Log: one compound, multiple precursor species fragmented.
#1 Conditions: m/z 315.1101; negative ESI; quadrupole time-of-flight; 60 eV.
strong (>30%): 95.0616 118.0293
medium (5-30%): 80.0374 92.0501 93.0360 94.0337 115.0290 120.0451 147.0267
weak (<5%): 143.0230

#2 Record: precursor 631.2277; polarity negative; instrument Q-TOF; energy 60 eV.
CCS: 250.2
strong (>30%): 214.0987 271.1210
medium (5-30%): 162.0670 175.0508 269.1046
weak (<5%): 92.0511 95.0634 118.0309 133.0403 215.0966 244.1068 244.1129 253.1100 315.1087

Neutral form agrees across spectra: 316.1174 from 315.1101 as [M-H]-; 316.1175 from 631.2277 as [2M-H]-.
What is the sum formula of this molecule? C15H16N4O4
Annotate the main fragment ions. from the [M-H]- precursor, 120.0451 C7H6NO-, 118.0293 C7H4NO-, 115.0290 C7H3N2-, 95.0616 C5H7N2-, 92.0501 C6H6N-
Tentative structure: Cc1cc(C(=O)Nc2ccc(C(=O)NCC(=O)O)cc2)n(C)n1
